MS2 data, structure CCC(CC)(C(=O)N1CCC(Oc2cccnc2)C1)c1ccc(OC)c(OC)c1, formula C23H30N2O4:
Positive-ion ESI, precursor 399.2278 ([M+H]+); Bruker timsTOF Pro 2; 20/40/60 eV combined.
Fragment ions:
# Product m/z,Abundance,assignment
96.0457,235,C5H6NO+
107.0501,39,C7H7O+
120.0468,33,C7H6NO+
150.0682,50,
151.0764,779,
165.0922,423,C10H13O2+
207.1390,688,C13H19O2+
304.1925,36,C18H26NO3+
399.2289,1000,C23H31N2O4+
